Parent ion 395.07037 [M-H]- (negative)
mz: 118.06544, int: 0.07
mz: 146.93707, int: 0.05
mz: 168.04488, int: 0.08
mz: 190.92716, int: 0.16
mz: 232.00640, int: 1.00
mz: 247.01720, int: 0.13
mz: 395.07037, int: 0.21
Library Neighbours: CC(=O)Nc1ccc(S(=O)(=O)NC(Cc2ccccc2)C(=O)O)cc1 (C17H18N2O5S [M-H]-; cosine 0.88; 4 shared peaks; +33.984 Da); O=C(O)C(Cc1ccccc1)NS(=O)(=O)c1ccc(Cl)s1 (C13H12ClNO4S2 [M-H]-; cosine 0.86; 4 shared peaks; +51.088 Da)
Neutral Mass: 396.0780
Candidate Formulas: C20H16N2O5S (-0.9 ppm), C19H22FO2PS2 (-1.6 ppm), C16H10ClFN10 (+3.5 ppm), C13H18F5O6P (+3.9 ppm), C15H11F3N6O4 (-4.4 ppm); 110 CHNOPSFCl formulas within 5 ppm
Formula: C20H16N2O5S
Fragments: 247.01720 C11H7N2O3S-, 232.00640 C11H6NO3S-, 168.04488 C11H6NO-, 118.06544 C8H8N-
Smiles: O=C1Nc2ccc(S(=O)(=O)NC(Cc3ccccc3)C(=O)O)c3cccc1c23
Instrument: Orbitrap ID-X
Collision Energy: 20% (normalized)
